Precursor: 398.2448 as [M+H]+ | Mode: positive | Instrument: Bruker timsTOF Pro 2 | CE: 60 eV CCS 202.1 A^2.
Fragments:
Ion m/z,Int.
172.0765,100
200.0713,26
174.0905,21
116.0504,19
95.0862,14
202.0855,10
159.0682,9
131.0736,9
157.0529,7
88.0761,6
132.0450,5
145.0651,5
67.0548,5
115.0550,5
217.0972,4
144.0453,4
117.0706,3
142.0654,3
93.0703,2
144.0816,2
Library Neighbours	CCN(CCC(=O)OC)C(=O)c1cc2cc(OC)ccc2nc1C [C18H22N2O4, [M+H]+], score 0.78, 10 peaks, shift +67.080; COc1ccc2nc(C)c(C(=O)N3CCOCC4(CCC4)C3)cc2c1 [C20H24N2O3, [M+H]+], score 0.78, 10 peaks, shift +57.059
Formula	C23H31N3O3
Fragments	202.0855 C12H12NO2+, 200.0713 C12H10NO2+, 174.0905 C11H12NO+, 172.0765 C11H10NO+, 159.0682 C10H9NO+, 157.0529 C10H7NO+, 131.0736 C9H9N+, 95.0862 C7H11+
Rdbe	10
Smiles	COc1ccc2nc(C)c(C(=O)NCC3(N4CCOCC4)CCCCC3)cc2c1
Name	6-methoxy-2-methyl-N-{[1-(morpholin-4-yl)cyclohexyl]methyl}quinoline-3-carboxamide
